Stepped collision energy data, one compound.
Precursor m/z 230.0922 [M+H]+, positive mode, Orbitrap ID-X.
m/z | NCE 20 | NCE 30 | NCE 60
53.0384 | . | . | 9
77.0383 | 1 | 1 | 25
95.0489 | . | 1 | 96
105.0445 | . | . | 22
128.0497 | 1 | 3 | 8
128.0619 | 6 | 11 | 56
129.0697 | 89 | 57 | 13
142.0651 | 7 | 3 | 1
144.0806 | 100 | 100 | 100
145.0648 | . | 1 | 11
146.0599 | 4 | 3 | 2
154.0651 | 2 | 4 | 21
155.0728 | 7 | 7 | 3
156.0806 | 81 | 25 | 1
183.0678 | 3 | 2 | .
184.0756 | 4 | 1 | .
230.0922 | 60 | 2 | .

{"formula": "C12H11N3O2", "smiles": "O=C(O)c1nnn(-c2ccccc2)c1C1CC1"}
